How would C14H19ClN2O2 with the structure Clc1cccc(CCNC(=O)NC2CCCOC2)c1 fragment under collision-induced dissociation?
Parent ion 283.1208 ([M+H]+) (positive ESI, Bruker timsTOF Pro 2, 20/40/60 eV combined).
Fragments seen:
77.039 (Intensität 61) C6H5+, 84.081 (Intensität 48) C5H10N+, 85.065 (Intensität 353) C5H9O+, 102.092 (Intensität 999) C5H12NO+, 103.055 (Intensität 164) C8H7+, 139.032 (Intensität 142) C8H8Cl+,
283.121 (Intensität 431) C14H20ClN2O2+
Ion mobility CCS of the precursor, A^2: 159.0
